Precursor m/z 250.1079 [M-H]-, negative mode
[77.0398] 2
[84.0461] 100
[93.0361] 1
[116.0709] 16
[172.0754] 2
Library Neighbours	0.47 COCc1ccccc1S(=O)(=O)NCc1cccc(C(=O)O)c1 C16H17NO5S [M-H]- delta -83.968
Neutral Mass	251.1158
Formula	C13H17NO4
Fragments	116.0709 C5H10NO2-; 84.0461 C4H6NO-
Smiles	COC(C)(C)C(=O)NCc1ccc(C(=O)O)cc1
Instrument	Bruker timsTOF Pro 2
Collision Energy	60 eV
Ccs	171.4
